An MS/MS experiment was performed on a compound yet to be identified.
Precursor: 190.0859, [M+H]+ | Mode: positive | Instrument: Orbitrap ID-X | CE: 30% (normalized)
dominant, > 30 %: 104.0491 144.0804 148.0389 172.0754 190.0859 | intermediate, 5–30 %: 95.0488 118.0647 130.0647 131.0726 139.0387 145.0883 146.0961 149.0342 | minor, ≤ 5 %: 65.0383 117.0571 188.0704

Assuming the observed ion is [M+H]+, M is 190.0859 - 1.0073 = 189.0786 Da.
Tolerance 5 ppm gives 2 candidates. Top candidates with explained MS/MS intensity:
C11H11NO2 -1.9 ppm, 96%
C6H12ClN5 +2.6 ppm, 1%
For C11H11NO2, m/z 172.0754 corresponds to C11H10NO+; C6H12ClN5 offers no such fragment.
Best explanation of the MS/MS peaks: C11H11NO2 (-1.9 ppm, RDBE 7).
Diagnostic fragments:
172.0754 C11H10NO+, loss of water (H2O)
148.0389 C8H6NO2+, loss of C3H6
146.0961 C10H12N+, loss of carbon dioxide (CO2)
145.0883 C10H11N+, loss of CHO2
144.0804 C10H10N+, loss of formic acid (or H2O + CO) (CH2O2)
131.0726 C9H9N+, loss of C2H3O2
104.0491 C7H6N+, loss of C4H6O2
The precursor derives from 4-(2,5-dihydro-1H-pyrrol-1-yl)benzoic acid (C11H11NO2), SMILES O=C(O)c1ccc(N2CC=CC2)cc1.
